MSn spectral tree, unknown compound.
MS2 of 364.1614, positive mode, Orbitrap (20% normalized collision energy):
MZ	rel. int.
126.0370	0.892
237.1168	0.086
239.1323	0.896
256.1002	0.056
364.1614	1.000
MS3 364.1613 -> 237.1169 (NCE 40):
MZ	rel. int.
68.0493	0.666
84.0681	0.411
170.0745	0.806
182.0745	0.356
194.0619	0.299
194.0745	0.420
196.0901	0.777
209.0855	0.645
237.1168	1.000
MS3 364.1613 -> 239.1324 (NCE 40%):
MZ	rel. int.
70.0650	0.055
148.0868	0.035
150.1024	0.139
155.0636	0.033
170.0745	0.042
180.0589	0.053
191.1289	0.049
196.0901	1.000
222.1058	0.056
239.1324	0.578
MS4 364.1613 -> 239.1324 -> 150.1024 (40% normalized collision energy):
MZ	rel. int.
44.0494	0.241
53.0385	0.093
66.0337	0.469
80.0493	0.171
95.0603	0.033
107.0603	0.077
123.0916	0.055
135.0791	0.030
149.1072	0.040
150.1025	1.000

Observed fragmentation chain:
C17H26N5S2+ -(C6H9NS)-> C11H17N4S+
C17H26N5S2+ -(C6H7NS)-> C11H19N4S+ -(C3H7NS)-> C8H12N3+
Which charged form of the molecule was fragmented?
[M+H]+
Formula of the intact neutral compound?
C17H25N5S2
Write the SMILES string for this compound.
CSc1nc(C)c(C)c(N2CCN(Cc3sc(C)nc3C)CC2)n1
